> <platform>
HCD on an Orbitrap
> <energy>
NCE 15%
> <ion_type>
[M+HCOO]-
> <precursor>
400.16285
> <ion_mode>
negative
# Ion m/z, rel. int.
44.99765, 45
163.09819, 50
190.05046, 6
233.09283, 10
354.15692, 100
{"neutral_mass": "355.1644", "candidate_formulas": "C18H21N5O3 (+0.6 ppm), C15H30FNO3S2 (-1.3 ppm), C11H27ClN7O2P (-1.7 ppm), C18H29NO2S2 (+1.9 ppm), C17H26ClN3O3 (-4.6 ppm); 24 CHNOPSFCl formulas within 5 ppm", "formula": "C18H21N5O3", "fragments": "354.15692 C18H20N5O3-, 233.09283 C12H13N2O3-, 190.05046 C10H8NO3-", "groups": "amide, methoxy, benzene ring", "smiles": "COc1ccccc1C(=O)NCC(=O)N1CCn2c(nnc2C2CC2)C1"}
